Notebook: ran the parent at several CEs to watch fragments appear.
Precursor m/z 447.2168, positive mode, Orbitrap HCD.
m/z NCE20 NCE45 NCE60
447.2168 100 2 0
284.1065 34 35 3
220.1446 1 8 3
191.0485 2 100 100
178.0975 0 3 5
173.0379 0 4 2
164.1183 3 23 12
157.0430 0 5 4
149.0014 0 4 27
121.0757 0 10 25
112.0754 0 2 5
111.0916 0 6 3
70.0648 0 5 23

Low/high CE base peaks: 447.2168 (C21H31N6O3S+) / 191.0485 (C6H11N2O3S+).
Question: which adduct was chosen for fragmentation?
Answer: [M+H]+
Question: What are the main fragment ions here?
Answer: 284.1065 C12H18N3O3S+; 191.0485 C6H11N2O3S+; 164.1183 C9H14N3+; 121.0757 C7H9N2+; 70.0648 C4H8N+
Question: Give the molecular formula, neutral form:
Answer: C21H30N6O3S
Question: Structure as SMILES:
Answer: CC(C)n1cnc(S(=O)(=O)N2CCCC(C(=O)N3CCN(c4ccccn4)CC3)C2)c1
Question: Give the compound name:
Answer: 1-(1-{[1-(PROPAN-2-YL)-1H-IMIDAZOL-4-YL]SULFONYL}PIPERIDINE-3-CARBONYL)-4-(PYRIDIN-2-YL)PIPERAZINE
